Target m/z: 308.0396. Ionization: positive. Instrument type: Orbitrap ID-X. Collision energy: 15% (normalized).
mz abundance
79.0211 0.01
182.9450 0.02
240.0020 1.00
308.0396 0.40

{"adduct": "[M+H]+", "neutral_mass": "307.0320", "formula": "C13H14BrN3O", "fragments": "240.0020 C10H11BrNO+", "smiles": "O=C(NCCCn1ccnc1)c1ccccc1Br"}
